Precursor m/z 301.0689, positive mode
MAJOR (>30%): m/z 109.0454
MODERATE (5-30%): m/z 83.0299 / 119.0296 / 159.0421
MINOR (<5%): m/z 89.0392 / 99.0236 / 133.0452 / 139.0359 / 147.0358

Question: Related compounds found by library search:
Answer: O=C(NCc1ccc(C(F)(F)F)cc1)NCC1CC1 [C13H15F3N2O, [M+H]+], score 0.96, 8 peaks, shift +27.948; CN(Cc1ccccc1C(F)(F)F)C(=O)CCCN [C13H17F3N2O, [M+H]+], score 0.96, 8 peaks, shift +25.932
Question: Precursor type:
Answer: [M+H]+
Question: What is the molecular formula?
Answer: C14H11F3O4
Question: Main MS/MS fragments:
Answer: 159.0421 C8H6F3+; 139.0359 C8H5F2+; 119.0296 C8H4F+
Question: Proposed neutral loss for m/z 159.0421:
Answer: C6H6O4
Question: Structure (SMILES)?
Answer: O=c1cc(CO)occ1OCc1ccccc1C(F)(F)F
Question: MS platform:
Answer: Bruker timsTOF Pro 2
Question: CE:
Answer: 60 eV
Question: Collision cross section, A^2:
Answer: 160.4
